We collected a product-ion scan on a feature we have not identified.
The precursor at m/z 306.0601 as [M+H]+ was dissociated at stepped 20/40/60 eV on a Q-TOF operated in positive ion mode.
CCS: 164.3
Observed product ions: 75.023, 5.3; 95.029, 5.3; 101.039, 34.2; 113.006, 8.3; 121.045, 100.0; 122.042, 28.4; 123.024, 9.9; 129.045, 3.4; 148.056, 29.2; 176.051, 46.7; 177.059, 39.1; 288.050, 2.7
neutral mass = 305.0522
precursor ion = C15H13FNO3S+
formula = C15H12FNO3S
smiles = Cc1occc1S(=O)Cc1coc(-c2ccc(F)cc2)n1
name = 2-(4-fluorophenyl)-4-{[(2-methylfuran-3-yl)sulfinyl]methyl}-1,3-oxazole
